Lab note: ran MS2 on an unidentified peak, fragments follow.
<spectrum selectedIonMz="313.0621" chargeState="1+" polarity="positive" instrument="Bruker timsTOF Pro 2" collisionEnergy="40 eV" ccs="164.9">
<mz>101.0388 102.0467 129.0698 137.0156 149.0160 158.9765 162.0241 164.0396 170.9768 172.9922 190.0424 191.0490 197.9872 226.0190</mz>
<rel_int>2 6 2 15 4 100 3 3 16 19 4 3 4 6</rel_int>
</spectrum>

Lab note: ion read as [M+H]+, so M = 313.0621 - 1.0073 = 312.0548 Da.
My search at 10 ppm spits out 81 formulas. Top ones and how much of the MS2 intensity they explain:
C13H14Cl2N4O +1.1 ppm, 99%
C12H14ClN4O2P +1.7 ppm, 100%
C11H12F4N2O2S -2.4 ppm, 98%
C11H10ClFN6O2 +3.3 ppm, 100%
Tied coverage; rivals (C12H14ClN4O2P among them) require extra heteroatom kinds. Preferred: C13H14Cl2N4O, +1.1 ppm, RDBE 8.
Proposed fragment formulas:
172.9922 C8H7Cl2+, loss of C5H8N4O
170.9768 C8H5Cl2+, loss of C5H10N4O
158.9765 C7H5Cl2+, loss of C6H10N4O
137.0156 C8H6Cl+, loss of C5H9ClN4O
102.0467 C8H6+, loss of C5H9Cl2N4O
Rough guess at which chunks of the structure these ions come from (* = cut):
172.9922 *CCc1cc(Cl)ccc1Cl
170.9768 *CCc1cc(Cl)ccc1Cl
158.9765 *Cc1cc(Cl)ccc1Cl
Correct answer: CC(=O)NCc1cn(CCc2cc(Cl)ccc2Cl)nn1 with formula C13H14Cl2N4O
